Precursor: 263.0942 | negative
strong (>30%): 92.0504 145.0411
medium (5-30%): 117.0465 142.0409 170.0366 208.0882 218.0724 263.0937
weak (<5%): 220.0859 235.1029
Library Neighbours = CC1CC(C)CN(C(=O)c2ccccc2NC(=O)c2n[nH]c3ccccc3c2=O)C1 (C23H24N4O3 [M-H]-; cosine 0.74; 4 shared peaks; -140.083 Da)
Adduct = [M-H]-
Neutral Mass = 264.1011
Formula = C15H12N4O
Fragments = 170.0366 C9H4N3O-, 142.0409 C8H4N3-, 117.0465 C7H5N2-, 92.0504 C6H6N-
Smiles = Cc1cncc(C(=O)Nc2cnc3ccccc3n2)c1
Name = 5-methyl-N-(quinoxalin-2-yl)pyridine-3-carboxamide
Instrument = Bruker timsTOF Pro 2
Collision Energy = 40 eV
Ccs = 163.6
